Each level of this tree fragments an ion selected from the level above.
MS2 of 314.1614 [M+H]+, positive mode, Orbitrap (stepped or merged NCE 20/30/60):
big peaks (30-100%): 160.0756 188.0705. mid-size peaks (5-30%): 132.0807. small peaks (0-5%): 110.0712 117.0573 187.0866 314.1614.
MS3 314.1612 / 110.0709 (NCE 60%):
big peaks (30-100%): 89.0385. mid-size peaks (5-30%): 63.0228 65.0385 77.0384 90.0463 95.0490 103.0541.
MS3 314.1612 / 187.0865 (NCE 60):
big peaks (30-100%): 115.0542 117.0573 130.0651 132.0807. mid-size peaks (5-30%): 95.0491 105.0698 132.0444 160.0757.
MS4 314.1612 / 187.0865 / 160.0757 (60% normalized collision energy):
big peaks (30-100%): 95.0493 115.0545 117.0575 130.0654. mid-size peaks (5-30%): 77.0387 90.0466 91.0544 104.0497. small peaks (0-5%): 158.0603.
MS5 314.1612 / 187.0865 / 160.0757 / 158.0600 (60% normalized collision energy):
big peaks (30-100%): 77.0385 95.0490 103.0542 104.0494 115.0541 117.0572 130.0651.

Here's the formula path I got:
C16H20N5O2+, minus C11H12N2O2 gives C5H8N3+
C16H20N5O2+, minus C5H9N3O gives C11H11N2O+, minus CHN gives C10H10NO+, minus H2 gives C10H8NO+
{"formula": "C16H19N5O2", "smiles": "CC(NC(=O)c1ccccc1N1CCCC1=O)c1nncn1C"}
